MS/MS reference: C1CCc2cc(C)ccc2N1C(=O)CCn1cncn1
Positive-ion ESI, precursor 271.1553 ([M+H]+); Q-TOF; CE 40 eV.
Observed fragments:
129.0703:7 C10H9+
131.0733:17 C9H9N+
132.0809:13 C9H10N+
146.0605:100 C9H8NO+
146.0970:56 C10H12N+
156.0812:25 C11H10N+
160.1125:20 C11H14N+
174.0918:39 C11H12NO+
202.1230:17 C13H16NO+
CCS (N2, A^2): 169.7
